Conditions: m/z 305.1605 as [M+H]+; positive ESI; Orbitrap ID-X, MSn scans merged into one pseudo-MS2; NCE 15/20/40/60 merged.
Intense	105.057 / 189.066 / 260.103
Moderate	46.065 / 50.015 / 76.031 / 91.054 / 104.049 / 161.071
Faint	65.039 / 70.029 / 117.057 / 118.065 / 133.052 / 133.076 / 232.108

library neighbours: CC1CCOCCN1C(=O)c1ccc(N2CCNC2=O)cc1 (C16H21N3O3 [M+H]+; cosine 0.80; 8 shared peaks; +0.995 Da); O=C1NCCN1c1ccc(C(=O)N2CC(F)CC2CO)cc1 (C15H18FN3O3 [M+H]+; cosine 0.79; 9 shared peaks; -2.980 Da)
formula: C15H20N4O3
fragments: 260.103 C13H14N3O3+; 189.066 C10H9N2O2+; 105.057 C7H7N+
groups: amide; urea; benzene ring
smiles: CC(NC(=O)c1ccc(N2CCNC2=O)cc1)C(=O)N(C)C
